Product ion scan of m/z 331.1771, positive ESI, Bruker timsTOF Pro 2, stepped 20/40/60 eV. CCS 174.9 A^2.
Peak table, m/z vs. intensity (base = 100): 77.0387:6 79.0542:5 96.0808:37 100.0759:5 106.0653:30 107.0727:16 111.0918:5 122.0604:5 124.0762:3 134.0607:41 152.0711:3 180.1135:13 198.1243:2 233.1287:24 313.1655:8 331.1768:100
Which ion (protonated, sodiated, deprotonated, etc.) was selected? [M+H]+
Based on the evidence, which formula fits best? C17H22N4O3
Please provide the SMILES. Cc1ccc(CC(=O)N2CCCC(O)(Cc3nc(C)no3)C2)cn1
